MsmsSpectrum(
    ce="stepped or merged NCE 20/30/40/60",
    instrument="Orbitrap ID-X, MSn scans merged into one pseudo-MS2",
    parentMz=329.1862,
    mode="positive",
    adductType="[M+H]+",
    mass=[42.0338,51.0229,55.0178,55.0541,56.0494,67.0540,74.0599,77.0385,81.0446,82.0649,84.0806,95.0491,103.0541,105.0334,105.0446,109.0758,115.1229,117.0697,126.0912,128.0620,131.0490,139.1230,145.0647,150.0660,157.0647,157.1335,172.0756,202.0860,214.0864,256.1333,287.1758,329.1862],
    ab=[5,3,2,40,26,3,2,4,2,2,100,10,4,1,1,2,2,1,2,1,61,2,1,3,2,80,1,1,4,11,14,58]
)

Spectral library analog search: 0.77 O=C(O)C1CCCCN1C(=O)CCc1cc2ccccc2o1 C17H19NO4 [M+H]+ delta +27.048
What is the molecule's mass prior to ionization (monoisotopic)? 328.1787
Formulas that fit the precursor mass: C11H26ClFN6O2 (-0.2 ppm), C19H24N2O3 (+0.7 ppm), C12H24N8OS (-1.4 ppm), C14H27F3N2OS (-2.1 ppm); 20 CHNOPSFCl formulas within 5 ppm
Predicted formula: C19H24N2O3
Common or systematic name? N-{1-[3-(1-benzofuran-2-yl)propanoyl]piperidin-4-yl}-N-methylacetamide
Structure, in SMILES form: CC(=O)N(C)C1CCN(C(=O)CCc2cc3ccccc3o2)CC1
